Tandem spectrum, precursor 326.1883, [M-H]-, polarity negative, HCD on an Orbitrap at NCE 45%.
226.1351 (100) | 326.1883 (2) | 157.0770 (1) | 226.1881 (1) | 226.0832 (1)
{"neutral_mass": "327.1947", "candidate_formulas": "C14H28F3N3S (-0.1 ppm), C13H31Cl2N5 (-0.2 ppm), C19H25N3O2 (+2.7 ppm); 15 CHNOPSFCl formulas within 5 ppm", "formula": "C19H25N3O2", "rdbe": "9", "groups": "carbamate, benzene ring, piperidine, imidazole", "smiles": "CC(C)(C)OC(=O)N1CCCC(c2ncc(-c3ccccc3)[nH]2)C1"}
